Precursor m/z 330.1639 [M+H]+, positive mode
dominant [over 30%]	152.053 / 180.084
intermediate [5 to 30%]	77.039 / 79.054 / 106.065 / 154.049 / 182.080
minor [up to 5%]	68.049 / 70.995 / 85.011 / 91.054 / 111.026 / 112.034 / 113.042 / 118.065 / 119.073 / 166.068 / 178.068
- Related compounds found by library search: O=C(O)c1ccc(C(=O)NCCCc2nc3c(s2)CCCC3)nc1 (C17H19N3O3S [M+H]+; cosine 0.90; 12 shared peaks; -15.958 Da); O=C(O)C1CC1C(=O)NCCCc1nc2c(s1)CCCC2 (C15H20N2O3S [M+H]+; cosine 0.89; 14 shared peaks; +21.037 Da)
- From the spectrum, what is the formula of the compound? C18H23N3OS
- Main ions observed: 180.084 C10H14NS+, 152.053 C8H10NS+, 79.054 C6H7+
- Candidate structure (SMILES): NC(=O)C(NCCCc1nc2c(s1)CCCC2)c1ccccc1
- MS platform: Bruker timsTOF Pro 2
- Which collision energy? 60 eV
- CCS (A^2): 178.0
